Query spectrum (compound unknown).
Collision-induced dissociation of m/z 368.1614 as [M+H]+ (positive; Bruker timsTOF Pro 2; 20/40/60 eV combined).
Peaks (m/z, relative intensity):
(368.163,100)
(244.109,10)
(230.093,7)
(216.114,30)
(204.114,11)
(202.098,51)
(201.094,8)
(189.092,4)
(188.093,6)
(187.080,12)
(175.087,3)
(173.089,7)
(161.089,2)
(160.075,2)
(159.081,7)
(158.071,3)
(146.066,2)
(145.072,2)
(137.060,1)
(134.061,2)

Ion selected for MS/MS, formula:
C20H22N3O4+
Predicted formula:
C20H21N3O4
Rings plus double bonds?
12
Write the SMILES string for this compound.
COc1cccc(OCC(=O)Nc2cc(-c3cccc(OC)c3)nn2C)c1
